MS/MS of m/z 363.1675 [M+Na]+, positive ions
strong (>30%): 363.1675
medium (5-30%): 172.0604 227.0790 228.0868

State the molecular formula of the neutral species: C20H24N2O3. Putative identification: N-[3-(acetylamino)phenyl]-2-(4-isopropylphenoxy)propanamide. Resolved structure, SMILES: CC(=O)Nc1cccc(NC(=O)C(C)Oc2ccc(C(C)C)cc2)c1. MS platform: Orbitrap ID-X. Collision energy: NCE 20/45/60 merged.
